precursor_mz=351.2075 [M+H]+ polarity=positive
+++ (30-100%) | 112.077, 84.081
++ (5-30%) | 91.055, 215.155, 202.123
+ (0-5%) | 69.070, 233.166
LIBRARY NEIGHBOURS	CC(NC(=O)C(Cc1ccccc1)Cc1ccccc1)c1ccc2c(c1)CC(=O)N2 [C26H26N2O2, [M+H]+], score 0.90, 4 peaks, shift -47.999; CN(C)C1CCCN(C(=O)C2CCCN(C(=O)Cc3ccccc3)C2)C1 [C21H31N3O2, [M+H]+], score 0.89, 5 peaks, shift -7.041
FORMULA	C22H26N2O2
DIAGNOSTIC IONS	91.055 = benzyl/tropylium, 84.081 = tetrahydropyridinium (piperidine type)
RDBE	11
SMILES	Cc1ccc(C)c(NC(=O)C2CCCN(C(=O)Cc3ccccc3)C2)c1
INSTRUMENT	Bruker timsTOF Pro 2
COLLISION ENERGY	40 eV
CCS	184.7
